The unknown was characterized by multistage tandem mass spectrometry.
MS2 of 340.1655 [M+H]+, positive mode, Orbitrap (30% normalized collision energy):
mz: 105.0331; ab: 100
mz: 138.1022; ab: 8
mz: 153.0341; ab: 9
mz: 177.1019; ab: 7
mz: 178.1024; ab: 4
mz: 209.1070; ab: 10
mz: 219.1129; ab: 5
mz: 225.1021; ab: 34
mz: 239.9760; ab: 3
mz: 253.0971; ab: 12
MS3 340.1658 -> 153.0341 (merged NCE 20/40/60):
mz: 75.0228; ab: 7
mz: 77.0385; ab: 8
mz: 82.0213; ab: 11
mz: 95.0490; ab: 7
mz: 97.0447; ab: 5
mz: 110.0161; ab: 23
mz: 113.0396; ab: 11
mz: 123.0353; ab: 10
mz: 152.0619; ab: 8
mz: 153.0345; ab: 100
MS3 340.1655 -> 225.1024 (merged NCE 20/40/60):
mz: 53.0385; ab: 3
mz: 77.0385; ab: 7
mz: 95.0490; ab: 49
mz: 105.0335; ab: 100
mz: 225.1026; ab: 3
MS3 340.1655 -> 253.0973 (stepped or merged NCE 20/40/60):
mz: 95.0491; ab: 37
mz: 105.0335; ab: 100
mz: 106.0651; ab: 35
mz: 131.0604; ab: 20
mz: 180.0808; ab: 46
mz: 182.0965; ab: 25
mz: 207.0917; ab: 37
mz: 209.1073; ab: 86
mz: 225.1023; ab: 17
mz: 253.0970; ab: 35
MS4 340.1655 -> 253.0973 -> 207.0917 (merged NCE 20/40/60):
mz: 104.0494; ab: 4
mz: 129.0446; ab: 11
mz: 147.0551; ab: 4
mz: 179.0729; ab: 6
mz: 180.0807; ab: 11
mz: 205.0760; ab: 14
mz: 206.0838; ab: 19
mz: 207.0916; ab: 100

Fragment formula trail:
C19H22N3O3+ -(C5H9NO2)-> C14H13N2O+
C19H22N3O3+ -(C4H9NO)-> C15H13N2O2+ -(CH2O2)-> C14H11N2+
Q: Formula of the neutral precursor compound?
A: C19H21N3O3
Q: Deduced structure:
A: O=C(NC(Cc1cccnc1)C(=O)NC1CCOC1)c1ccccc1
